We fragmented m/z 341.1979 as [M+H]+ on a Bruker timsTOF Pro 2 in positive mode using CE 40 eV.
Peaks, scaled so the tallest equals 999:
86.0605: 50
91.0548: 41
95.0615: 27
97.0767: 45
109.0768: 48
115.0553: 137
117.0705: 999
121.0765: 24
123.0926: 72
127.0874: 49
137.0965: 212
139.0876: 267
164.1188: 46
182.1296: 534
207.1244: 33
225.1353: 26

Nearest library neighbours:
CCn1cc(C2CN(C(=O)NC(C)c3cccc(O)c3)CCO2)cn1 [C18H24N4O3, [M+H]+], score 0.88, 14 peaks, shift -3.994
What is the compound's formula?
C19H24N4O2
What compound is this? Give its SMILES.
CCn1cc(C2CN(C(=O)NC3CCc4ccccc43)CCO2)cn1
